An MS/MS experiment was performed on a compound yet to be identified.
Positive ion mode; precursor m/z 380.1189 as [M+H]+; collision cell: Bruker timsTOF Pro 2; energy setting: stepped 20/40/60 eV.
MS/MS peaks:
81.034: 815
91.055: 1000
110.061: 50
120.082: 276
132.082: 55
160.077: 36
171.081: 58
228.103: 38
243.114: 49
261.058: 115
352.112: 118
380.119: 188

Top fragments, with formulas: 120.082 C8H10N+; 91.055 C7H7+; 81.034 C5H5O+. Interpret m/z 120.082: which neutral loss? C11H8N4O2S. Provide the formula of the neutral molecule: C19H17N5O2S. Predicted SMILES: O=C(Cn1nnc(-c2cccs2)n1)N(Cc1ccccc1)Cc1ccco1.
